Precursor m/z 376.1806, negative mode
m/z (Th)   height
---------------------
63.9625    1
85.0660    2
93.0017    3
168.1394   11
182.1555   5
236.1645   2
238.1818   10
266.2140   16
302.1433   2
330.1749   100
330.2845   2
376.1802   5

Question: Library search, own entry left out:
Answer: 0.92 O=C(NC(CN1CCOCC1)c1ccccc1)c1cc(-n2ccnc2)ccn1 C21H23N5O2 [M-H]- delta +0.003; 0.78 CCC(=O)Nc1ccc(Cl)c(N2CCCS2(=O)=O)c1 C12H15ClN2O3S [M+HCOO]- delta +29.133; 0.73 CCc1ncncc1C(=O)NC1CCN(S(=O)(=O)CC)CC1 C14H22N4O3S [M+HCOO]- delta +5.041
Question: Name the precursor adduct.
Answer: [M+HCOO]-
Question: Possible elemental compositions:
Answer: C16H27ClFN3O (-0.8 ppm), C16H29NO4S (+2.0 ppm), C19H26ClN3 (+2.6 ppm), C20H21N5 (+8.2 ppm), C12H22F5N5 (+8.6 ppm); 24 CHNOPSFCl formulas within 10 ppm
Question: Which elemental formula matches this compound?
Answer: C16H29NO4S
Question: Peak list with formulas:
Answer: 330.1749 C16H28NO4S-, 266.2140 C16H28NO2-, 168.1394 C10H18NO-
Question: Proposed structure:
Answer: C(=O)(CCCC1CCCCC1)NCC1(O)CCS(=O)(=O)CC1
Question: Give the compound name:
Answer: 4-cyclohexyl-N-[(4-hydroxy-1,1-dioxo-1lambda6-thian-4-yl)methyl]butanamide
Question: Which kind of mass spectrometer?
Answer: Bruker timsTOF Pro 2
Question: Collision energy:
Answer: stepped 20/40/60 eV
Question: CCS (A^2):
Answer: 191.5
